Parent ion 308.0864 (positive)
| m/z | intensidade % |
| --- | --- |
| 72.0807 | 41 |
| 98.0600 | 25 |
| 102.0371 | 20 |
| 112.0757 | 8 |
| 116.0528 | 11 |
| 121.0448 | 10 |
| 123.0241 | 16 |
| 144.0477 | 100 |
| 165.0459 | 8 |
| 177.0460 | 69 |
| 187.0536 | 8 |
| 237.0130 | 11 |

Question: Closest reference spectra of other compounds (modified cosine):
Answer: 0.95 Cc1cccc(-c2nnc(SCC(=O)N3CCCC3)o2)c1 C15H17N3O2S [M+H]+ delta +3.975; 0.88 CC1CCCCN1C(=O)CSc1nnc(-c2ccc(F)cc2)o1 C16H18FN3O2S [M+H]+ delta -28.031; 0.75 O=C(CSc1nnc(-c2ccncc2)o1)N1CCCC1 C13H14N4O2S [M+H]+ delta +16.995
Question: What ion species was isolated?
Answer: [M+H]+
Question: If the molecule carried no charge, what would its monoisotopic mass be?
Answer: 307.0791
Question: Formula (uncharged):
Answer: C14H14FN3O2S
Question: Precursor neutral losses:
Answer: C4H9N (pyrrolidine) to 237.0130
Question: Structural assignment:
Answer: O=C(CSc1nnc(-c2ccccc2F)o1)N1CCCC1
Question: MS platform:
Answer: Orbitrap ID-X
Question: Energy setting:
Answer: NCE 30
